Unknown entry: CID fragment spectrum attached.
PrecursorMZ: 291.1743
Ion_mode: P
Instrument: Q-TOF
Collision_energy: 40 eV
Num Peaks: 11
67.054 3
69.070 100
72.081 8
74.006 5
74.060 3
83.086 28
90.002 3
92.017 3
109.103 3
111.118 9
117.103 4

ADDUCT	[M+H]+
FORMULA	C13H26N2O3S
GROUPS	amide; sulfonamide
NAME	2-(2-cyclohexylethanesulfonamido)-N-ethylpropanamide
SMILES	CCNC(=O)C(C)NS(=O)(=O)CCC1CCCCC1
